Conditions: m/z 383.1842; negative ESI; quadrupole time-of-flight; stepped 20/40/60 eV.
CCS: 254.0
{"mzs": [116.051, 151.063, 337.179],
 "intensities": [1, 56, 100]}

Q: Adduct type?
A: [M+HCOO]-
Q: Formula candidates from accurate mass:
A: C20H25F3O (+0.7 ppm), C18H22N6O (+1.4 ppm), C17H32ClFOS (+4.0 ppm), C17H26N2O5 (+5.4 ppm); 37 CHNOPSFCl formulas within 10 ppm
Q: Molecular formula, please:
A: C18H22N6O
Q: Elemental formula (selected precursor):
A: C19H23N6O3-
Q: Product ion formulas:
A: 337.179 C18H21N6O-; 151.063 C6H7N4O-
Q: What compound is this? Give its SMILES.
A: N1(C(=O)NCc2n[nH]c(CC)n2)CCCn2c(cc3ccccc32)C1
